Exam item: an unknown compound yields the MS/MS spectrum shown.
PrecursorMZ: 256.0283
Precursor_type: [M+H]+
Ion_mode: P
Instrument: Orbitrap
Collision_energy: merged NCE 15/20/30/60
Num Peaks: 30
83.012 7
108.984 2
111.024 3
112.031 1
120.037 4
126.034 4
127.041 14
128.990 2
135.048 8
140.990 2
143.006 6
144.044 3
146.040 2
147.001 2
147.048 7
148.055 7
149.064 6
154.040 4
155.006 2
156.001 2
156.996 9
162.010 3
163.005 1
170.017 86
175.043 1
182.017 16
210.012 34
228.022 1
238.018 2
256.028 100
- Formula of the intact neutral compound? C10H7ClFN3O2
- Functional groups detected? carboxylic acid; benzene ring; aryl fluoride; aryl chloride
- 2D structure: Cc1c(C(=O)O)nnn1-c1ccc(Cl)cc1F
